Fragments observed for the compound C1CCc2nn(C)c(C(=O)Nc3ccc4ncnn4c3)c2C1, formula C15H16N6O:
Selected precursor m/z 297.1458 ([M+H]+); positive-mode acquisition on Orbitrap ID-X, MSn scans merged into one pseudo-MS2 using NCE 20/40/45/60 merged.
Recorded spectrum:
Large, > 30 %: m/z 161.0457 [C7H5N4O+]
Medium, 5–30 %: m/z 52.0182 79.0290 [C4H3N2+] 82.0287 106.0399 [C5H4N3+] 107.0239 [C5H3N2O+] 134.0348 [C6H4N3O+] 137.0345 137.1073 [C8H13N2+] 163.0866 [C9H11N2O+] 297.1456 [C15H17N6O+]
Small, ≤ 5 %: m/z 76.0181 [C5H2N+]
